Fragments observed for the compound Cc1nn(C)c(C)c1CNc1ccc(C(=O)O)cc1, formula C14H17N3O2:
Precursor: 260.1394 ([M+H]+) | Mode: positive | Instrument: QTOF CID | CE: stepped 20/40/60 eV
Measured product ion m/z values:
82.0654 : 30% / 94.0656 : 13% / 95.0716 : 7% / 96.0810 : 7% / 111.0919 : 14% / 123.0920 : 100% / 150.0554 : 17% / 260.1400 : 70%
